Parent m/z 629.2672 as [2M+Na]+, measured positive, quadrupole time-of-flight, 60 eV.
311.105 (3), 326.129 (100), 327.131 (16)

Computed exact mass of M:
303.1383
Molecular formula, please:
C16H18FN3O2
How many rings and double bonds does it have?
9
